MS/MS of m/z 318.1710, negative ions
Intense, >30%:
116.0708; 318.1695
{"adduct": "[M-H]-", "formula": "C18H25NO4", "precursor_ion": "C18H24NO4-", "smiles": "CC(C)C(NC(=O)Cc1ccc2c(c1)CCC(C)(C)O2)C(=O)O", "instrument": "Orbitrap ID-X", "collision_energy": "NCE 20%"}
